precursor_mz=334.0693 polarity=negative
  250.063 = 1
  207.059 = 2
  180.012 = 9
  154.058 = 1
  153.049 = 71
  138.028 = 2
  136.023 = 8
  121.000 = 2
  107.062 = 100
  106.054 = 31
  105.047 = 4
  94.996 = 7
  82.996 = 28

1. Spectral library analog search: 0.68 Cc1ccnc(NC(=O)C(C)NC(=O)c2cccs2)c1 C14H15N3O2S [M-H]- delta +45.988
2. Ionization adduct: [M-H]-
3. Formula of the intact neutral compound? C15H17N3O2S2
4. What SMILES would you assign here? C(=O)(Nc1cc(CSC)ccn1)C(C)NC(=O)c1cccs1
5. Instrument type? Bruker timsTOF Pro 2
6. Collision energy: 40 eV
7. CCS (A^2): 185.4
